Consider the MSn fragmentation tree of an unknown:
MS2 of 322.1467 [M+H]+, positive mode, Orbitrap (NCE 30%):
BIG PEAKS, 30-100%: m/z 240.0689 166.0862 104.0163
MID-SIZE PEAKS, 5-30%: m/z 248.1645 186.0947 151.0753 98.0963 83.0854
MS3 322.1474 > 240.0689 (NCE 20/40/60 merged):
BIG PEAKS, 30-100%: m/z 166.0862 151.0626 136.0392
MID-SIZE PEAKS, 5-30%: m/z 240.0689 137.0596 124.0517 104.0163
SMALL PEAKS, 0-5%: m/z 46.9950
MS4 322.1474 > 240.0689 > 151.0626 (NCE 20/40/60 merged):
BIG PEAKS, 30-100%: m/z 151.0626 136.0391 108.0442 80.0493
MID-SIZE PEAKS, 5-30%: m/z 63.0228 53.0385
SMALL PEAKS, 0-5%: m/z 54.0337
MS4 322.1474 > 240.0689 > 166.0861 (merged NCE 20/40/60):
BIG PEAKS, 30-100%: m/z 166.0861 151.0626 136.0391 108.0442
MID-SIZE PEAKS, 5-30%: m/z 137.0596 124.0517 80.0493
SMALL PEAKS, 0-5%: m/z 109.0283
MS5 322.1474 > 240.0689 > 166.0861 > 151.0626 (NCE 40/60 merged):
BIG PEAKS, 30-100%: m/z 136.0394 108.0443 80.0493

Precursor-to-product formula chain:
C17H24NO3S+ -(C6H10)-> C11H14NO3S+ -(C2H2OS)-> C9H12NO2+ -(CH3)-> C8H9NO2+
FORMULA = C17H23NO3S
SMILES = COc1ccc(OC)c(C2SCC(=O)N2C2CCCCC2)c1
